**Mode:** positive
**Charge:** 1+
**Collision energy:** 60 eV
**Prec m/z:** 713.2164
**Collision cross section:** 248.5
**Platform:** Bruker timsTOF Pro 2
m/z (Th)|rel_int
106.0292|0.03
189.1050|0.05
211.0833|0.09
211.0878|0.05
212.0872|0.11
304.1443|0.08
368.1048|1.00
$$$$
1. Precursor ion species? [2M+Na]+
2. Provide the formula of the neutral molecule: C17H19N3O3S
3. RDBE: 10
4. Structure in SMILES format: O=C(c1ccccn1)N1CCCC(S(=O)(=O)Nc2ccccc2)C1
5. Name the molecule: N-phenyl-1-(pyridine-2-carbonyl)piperidine-3-sulfonamide
